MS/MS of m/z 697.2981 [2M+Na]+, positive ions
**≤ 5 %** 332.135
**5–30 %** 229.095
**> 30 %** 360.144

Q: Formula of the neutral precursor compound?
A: C18H19N5O2
Q: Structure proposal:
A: O=C(NCc1cn(Cc2noc3c2CCCC3)nn1)c1ccccc1
Q: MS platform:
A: Bruker timsTOF Pro 2
Q: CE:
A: 40 eV
Q: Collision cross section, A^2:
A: 256.4
